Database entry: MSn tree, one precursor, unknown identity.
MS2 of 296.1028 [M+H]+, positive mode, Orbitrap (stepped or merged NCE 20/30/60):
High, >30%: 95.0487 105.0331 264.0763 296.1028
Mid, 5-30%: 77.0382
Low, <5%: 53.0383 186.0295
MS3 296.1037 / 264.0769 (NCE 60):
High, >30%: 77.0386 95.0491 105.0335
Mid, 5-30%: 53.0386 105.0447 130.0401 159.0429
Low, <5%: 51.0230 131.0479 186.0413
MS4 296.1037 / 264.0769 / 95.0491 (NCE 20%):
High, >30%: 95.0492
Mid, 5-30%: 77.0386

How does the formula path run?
C16H14N3O3+, minus CH4O gives C15H10N3O2+
Q: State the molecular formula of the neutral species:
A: C16H13N3O3
Q: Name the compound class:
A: Benzene and substituted derivatives / Benzophenones
Q: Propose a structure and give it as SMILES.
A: c12ccc(C(=O)c3ccccc3)cc1[nH]c(NC(=O)OC)n2
Q: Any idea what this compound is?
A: mebendazole
